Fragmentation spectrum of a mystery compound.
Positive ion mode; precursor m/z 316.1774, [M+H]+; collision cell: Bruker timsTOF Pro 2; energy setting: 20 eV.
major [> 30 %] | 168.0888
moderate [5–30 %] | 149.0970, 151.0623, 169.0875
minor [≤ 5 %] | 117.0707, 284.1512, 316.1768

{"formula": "C16H21N5O2", "groups": "amide; methoxy; aniline nitrogen; benzene ring", "smiles": "COCC(C)(NC(=O)c1nc2n(n1)CCCN2)c1ccccc1", "name": "N-(1-methoxy-2-phenylpropan-2-yl)-4H,5H,6H,7H-[1,2,4]triazolo[1,5-a]pyrimidine-2-carboxamide"}
